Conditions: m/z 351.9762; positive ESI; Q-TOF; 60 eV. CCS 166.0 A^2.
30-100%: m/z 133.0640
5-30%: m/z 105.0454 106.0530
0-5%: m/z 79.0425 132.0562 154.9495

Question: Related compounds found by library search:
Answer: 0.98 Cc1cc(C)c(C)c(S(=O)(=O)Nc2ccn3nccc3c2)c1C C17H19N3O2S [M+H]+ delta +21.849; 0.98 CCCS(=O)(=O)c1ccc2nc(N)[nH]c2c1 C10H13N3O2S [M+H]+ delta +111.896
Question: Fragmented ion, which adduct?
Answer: [M+H]+
Question: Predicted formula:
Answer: C13H10BrN3O2S
Question: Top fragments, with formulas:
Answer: 154.9495 C6H4Br+
Question: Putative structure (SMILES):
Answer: O=S(=O)(Nc1nc2ccccc2[nH]1)c1ccccc1Br
